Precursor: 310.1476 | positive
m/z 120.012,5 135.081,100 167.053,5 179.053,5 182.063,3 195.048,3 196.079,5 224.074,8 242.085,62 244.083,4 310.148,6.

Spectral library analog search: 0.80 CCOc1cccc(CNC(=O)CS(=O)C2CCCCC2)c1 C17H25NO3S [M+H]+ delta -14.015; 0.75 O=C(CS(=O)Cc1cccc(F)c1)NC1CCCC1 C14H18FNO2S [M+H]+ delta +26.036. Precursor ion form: [M+H]+. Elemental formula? C16H23NO3S. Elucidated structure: CCOc1cccc(CNC(=O)CS(=O)C2CCCC2)c1. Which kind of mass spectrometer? Bruker timsTOF Pro 2. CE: 20 eV. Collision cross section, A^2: 172.5.
